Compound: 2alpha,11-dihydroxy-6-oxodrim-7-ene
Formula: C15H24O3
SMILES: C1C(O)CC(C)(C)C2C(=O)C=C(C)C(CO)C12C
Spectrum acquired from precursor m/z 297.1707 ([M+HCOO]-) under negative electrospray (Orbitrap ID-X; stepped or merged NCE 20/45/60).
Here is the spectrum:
44.998  6
187.112  3 "C13H15O-"
188.120  14 "C13H16O-"
203.143  44 "C14H19O-"
205.123  3 "C13H17O2-"
220.110  6 "C13H16O3-"
221.154  19 "C14H21O2-"
297.169  100
